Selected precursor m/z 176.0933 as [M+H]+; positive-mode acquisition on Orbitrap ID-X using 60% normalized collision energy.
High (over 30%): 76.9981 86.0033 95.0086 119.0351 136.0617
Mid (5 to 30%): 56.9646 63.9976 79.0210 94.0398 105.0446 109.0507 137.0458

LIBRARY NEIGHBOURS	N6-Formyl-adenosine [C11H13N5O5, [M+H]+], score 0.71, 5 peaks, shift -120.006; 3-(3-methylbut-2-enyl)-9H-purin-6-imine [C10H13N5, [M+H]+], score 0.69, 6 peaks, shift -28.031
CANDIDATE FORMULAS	C8H9N5 (+1.3 ppm)
FORMULA	C8H9N5
DIAGNOSTIC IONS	136.0617 = protonated adenine
SMILES	CC=Cn1cnc2c(N)ncnc21
NAME	(Z)-9-Propenyladenine
